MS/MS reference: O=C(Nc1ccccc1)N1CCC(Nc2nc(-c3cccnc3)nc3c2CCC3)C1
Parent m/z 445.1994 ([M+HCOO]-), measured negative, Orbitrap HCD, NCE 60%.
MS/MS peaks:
(41.9981 3)
(44.9977 8)
(92.0500 100)
(211.0984 3)
